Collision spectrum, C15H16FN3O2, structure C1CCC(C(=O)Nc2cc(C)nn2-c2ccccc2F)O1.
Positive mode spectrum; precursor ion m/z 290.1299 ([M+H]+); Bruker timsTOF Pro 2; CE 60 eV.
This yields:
medium (5-30%)	192.094 [C10H11FN3+],152.063,151.067,150.059,149.052,148.056,145.077,135.048,134.040,131.061,122.041,111.048,110.040,107.029,104.050,97.045 [C6H6F+],83.029,77.039 [C6H5+],71.049 [C4H7O+]
large (>30%)	124.056
CCS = 163.3
